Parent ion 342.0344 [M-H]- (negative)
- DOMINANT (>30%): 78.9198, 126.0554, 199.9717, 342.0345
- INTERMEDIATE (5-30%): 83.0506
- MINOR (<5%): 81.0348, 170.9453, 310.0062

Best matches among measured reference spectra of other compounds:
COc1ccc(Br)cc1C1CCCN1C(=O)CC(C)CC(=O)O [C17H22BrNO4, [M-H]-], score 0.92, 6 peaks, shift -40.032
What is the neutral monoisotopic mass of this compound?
343.0419
Which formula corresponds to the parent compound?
C14H18BrNO4
What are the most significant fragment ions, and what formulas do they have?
199.9717 C7H7BrNO-; 126.0554 C6H8NO2-; 78.9198 Br-
Connectivity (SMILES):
COc1ccc(Br)cc1CNC(=O)CCCCC(=O)O
MS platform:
Bruker timsTOF Pro 2
Energy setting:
stepped 20/40/60 eV
CCS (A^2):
170.7
